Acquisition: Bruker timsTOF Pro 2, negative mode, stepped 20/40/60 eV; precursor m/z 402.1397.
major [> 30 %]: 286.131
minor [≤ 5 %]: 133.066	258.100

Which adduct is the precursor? [M+HCOO]-
State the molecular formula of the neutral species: C15H18F3N5O2
Assign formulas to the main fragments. 286.131 C14H16N5O2-
How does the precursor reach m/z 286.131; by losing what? C2H3F3O2
Functional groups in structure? amide; alcohol; pyrrolidine; pyrazole; trifluoromethyl
Give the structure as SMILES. C(C)n1cc(C(=O)N2CCC(O)(C(F)(F)F)C2)c(-c2cnn(C)c2)n1
Compound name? 1-{1-ethyl-1'-methyl-1H,1'H-[3,4'-bipyrazole]-4-carbonyl}-3-(trifluoromethyl)pyrrolidin-3-ol
